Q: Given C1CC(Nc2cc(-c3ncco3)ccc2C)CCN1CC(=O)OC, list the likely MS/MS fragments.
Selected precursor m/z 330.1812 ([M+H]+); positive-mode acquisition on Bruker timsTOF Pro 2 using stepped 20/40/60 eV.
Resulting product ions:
SHORT (<5%): 201.103	227.118	74.060	128.071	98.097	124.076	83.073. MEDIUM (5-30%): 330.181	102.055	96.081	128.107. TALL (>30%): 156.103.
Collision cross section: 178.4
